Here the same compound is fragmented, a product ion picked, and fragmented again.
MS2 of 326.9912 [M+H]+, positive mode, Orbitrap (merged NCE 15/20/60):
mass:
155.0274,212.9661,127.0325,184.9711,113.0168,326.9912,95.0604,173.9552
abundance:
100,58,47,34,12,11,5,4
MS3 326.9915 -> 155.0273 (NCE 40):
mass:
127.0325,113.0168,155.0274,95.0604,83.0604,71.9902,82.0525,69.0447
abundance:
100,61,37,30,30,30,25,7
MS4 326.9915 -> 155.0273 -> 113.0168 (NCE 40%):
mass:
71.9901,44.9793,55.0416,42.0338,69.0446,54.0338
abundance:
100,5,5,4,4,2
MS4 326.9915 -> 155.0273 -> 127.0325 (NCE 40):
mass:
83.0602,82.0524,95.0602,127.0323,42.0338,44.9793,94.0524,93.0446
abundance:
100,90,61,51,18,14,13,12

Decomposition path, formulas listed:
C11H12BrN4OS+ -(C5H5BrN2)-> C6H7N2OS+ -(C2H2O)-> C4H5N2S+
C11H12BrN4OS+ -(C5H5BrN2)-> C6H7N2OS+ -(CO)-> C5H7N2S+
Give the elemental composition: C11H11BrN4OS. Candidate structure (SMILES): Cn1ccnc1SCC(=O)Nc1ccc(Br)cn1.
